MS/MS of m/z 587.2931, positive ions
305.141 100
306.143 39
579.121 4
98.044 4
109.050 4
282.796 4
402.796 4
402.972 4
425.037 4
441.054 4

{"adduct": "[2M+Na]+", "formula": "C13H22N4OS", "precursor_ion": "C26H44N8NaO2S2+", "smiles": "CCn1cc(C2CSCCN2CC(=O)N(C)C)cn1", "instrument": "Bruker timsTOF Pro 2", "collision_energy": "40 eV", "ccs": "234.2"}
